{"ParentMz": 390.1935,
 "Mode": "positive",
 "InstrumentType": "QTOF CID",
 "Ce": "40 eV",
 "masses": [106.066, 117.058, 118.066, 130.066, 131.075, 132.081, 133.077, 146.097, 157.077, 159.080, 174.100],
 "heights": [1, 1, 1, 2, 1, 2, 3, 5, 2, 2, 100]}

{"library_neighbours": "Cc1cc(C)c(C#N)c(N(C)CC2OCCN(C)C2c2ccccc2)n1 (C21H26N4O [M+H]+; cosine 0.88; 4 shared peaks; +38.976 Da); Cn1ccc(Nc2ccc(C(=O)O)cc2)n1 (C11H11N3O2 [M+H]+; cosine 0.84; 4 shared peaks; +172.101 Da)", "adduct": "[M+H]+", "neutral_mass": "389.1852", "candidate_formulas": "C22H23N5O2 (+2.7 ppm), C14H30F2N3O5P (-7.4 ppm), C15H28N5O5P (+8.8 ppm), C14H31NO11 (-9.0 ppm); 76 CHNOPSFCl formulas within 10 ppm", "formula": "C22H23N5O2", "precursor_ion": "C22H24N5O2+", "fragments": "146.097 C10H12N+", "smiles": "Cn1cc(-c2ccccc2)c(NC(=O)NCc2cccc(N3CCCC3=O)c2)n1"}
